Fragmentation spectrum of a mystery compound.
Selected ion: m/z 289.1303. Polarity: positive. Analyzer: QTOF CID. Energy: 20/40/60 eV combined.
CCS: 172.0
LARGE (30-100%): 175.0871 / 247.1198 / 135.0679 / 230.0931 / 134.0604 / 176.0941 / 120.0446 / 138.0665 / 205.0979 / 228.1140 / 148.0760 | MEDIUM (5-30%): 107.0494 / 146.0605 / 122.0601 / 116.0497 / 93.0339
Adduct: [M+H]+
Formula: C14H16N4O3
Smiles: Cc1nc(C(=O)N2CCN(c3ccc(O)cc3)CC2)no1
